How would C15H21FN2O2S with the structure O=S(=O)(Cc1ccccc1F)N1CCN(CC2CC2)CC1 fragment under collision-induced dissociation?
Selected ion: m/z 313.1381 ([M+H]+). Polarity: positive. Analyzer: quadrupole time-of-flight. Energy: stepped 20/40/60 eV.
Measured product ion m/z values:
**Dominant, over 30%** 313.138 [C15H22FN2O2S+], 109.045 [C7H6F+]
**Intermediate, 5 to 30%** 249.177, 139.123 [C8H15N2+], 83.029
**Minor, up to 5%** 195.129, 187.090 [C8H15N2OS+], 125.108 [C7H13N2+], 98.097 [C6H12N+], 85.076 [C4H9N2+]
CCS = 168.4
